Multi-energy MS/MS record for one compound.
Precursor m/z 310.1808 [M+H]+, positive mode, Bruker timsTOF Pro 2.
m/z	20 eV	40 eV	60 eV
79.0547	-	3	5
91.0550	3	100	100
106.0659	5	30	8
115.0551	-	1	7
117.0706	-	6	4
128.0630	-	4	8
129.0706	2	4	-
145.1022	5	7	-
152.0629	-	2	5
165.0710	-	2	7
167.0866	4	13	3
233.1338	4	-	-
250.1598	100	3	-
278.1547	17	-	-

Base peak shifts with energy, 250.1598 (C18H20N+) first, then 91.0550 (C7H7+) at the top of the ramp.
{"formula": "C20H23NO2", "name": "2-methoxy-2-phenyl-N-[(1-phenylcyclobutyl)methyl]acetamide", "smiles": "COC(C(=O)NCC1(c2ccccc2)CCC1)c1ccccc1"}
